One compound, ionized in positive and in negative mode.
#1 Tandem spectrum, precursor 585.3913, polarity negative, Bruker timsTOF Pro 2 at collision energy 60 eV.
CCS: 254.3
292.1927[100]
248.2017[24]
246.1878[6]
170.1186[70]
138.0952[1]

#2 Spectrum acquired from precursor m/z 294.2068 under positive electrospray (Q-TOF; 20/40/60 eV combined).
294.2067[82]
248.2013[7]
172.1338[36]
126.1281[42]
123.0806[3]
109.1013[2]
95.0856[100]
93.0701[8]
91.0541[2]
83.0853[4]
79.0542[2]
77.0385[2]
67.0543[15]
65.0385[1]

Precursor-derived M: 293.1993 from 585.3913 as [2M-H]-; 293.1995 from 294.2068 as [M+H]+.
Formula: C17H27NO3
Fragments: from the [M+H]+ precursor, 172.1338 C9H18NO2+; 126.1281 C8H16N+; 95.0856 C7H11+; 93.0701 C7H9+; 67.0543 C5H7+
Smiles: O=C(NC(CC1CCCCC1)C(=O)O)C1CCC2CC2C1
